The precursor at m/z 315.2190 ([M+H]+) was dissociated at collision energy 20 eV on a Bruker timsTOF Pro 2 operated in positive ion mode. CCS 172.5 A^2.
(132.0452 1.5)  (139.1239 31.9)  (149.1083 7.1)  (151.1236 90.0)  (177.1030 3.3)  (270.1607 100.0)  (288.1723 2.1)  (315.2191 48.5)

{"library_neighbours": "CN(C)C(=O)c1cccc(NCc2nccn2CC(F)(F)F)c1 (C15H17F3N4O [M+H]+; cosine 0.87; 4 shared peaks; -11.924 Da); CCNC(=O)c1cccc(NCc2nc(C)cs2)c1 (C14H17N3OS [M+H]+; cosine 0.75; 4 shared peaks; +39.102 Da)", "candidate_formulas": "C15H27FN4O2 (-0.3 ppm), C8H27FN10S (-2.4 ppm), C17H31ClN2O (-2.4 ppm), C18H26N4O (+3.4 ppm); 13 CHNOPSFCl formulas within 10 ppm", "formula": "C18H26N4O", "smiles": "CCc1nn(C)c(CC)c1CNc1cccc(C(=O)N(C)C)c1"}
